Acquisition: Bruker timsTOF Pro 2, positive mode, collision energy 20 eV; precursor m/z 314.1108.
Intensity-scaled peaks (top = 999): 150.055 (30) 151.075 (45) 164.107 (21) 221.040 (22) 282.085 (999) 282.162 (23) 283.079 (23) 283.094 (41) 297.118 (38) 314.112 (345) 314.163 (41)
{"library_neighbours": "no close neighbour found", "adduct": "[M+Na]+", "neutral_mass": "291.1219", "formula": "C14H17N3O4", "groups": "ester, methoxy, secondary amine, pyridine", "smiles": "C(Cn1c(=O)oc2cccnc21)NC1(C(=O)OC)CCC1"}
